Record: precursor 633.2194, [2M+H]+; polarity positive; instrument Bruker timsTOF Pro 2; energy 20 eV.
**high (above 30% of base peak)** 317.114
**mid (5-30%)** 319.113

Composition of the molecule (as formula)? C14H18F2N2O2S.
